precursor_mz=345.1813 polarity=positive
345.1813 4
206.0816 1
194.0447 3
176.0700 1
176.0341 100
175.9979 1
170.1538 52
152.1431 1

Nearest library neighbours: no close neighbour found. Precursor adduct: [M+H]+. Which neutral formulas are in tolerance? C19H30ClFS (-0.2 ppm), C11H26ClFN6O3 (+0.4 ppm), C10H26FN6O4P (+0.9 ppm), C19H24N2O4 (+1.2 ppm), C9H22F2N8O4 (+2.4 ppm); 26 CHNOPSFCl formulas within 5 ppm. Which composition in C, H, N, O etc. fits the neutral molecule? C19H24N2O4. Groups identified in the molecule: amide; lactam; benzene ring; piperidine. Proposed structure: O=C1COc2cccc(C(=O)N3CCCC(C4CCOCC4)C3)c2N1. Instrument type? Orbitrap ID-X. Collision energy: NCE 30%.
